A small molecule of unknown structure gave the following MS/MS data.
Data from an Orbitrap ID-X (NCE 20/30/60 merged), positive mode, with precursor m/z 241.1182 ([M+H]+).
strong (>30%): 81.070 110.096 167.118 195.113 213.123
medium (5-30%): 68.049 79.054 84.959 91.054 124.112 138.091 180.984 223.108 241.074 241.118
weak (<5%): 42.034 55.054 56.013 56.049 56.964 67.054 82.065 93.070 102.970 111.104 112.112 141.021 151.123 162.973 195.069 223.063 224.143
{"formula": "C11H16N2O4", "smiles": "CN1C(=O)N(CC(=O)O)C(=O)C12CCCCC2"}
